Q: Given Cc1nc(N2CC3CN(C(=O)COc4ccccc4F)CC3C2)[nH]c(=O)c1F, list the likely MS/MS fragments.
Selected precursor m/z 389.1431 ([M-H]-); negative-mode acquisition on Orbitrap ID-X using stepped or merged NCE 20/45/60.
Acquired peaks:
389.143,1.000 C19H19F2N4O3-
237.116,0.651 C11H14FN4O-
235.100,0.555 C11H12FN4O-
154.042,0.311 C6H5FN3O-
192.058,0.306 C9H7FN3O-
111.025,0.201 C6H4FO-
166.042,0.135 C7H5FN3O-
206.073,0.107 C10H9FN3O-
277.111,0.060 C13H14FN4O2-
142.042,0.052 C5H5FN3O-
303.061,0.051
156.058,0.049 C6H7FN3O-
